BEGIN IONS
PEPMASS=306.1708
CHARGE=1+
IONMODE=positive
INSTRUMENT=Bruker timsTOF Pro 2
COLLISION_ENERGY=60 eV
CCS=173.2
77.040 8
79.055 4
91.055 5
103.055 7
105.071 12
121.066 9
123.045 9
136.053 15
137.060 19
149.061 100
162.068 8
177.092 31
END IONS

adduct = [M+H]+
formula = C17H23NO4
groups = amide, benzene ring
smiles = CC(C)(C(=O)NC1CCCOC1)c1ccc2c(c1)OCCO2
